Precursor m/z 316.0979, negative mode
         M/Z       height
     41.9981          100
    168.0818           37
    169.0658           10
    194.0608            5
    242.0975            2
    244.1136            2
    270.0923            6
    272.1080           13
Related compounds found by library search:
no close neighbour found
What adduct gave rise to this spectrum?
[M-H]-
Formula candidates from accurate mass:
C20H15NO3 (-0.1 ppm), C9H20FN3O6S (-1.6 ppm), C11H21ClFNO6 (+3.3 ppm), C9H18ClF2N5O3 (-4.6 ppm); 29 CHNOPSFCl formulas within 5 ppm
Q: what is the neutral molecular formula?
C20H15NO3
Which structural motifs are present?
carboxylic acid, amide, benzene ring
Structure, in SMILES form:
O=C(O)c1ccccc1C(=O)Nc1ccc(-c2ccccc2)cc1
What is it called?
Kartogenin
MS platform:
Orbitrap ID-X
CE:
NCE 60%
